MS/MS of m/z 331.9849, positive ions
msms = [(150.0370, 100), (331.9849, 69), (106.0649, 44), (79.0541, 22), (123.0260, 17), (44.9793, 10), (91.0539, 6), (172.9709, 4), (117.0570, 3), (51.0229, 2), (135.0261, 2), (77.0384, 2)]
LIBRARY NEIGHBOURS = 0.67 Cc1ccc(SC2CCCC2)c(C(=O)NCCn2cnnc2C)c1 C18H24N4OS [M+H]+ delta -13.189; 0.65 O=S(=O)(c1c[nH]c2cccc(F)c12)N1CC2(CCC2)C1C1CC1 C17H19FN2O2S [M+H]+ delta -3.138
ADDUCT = [M+H]+
FORMULA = C14H10BrN3S
PRECURSOR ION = C14H11BrN3S+
RDBE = 11
SMILES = c1nc(Nc2nc(-c3ccccc3)cs2)ccc1Br
NAME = 5-BROMO-N-(4-PHENYL-1,3-THIAZOL-2-YL)PYRIDIN-2-AMINE
INSTRUMENT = Orbitrap ID-X, MSn scans merged into one pseudo-MS2
COLLISION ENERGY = merged NCE 20/40/45/60
